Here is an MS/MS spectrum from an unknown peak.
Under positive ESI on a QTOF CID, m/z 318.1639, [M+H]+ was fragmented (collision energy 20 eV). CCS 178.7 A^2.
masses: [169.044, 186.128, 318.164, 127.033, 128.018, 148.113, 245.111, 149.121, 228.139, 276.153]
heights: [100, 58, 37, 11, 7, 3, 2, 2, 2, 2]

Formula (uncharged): C17H23N3OS. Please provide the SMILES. CCN(Cc1csc(N(C)C(C)=O)n1)c1cc(C)cc(C)c1.
